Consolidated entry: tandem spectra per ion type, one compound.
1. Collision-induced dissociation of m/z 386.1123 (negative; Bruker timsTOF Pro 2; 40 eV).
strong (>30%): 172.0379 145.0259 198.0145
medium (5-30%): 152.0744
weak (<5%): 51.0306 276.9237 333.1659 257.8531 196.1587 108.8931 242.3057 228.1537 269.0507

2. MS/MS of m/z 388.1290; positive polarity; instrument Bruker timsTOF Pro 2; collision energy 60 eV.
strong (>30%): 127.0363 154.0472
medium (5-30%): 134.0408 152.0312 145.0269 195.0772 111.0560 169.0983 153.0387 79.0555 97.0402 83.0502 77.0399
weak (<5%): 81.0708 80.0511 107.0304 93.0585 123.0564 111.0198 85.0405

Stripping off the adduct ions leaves 387.1196 from 386.1123 as [M-H]-, 387.1217 from 388.1290 as [M+H]+.
Formula: C17H17F4N3O3
Fragments: from the [M-H]- precursor, 172.0379 C8H5F3N-; 145.0259 C7H4F3-
Smiles: C1COCCC1c1cc(NC(=O)NCC(F)(F)c2cc(F)cc(F)c2)no1
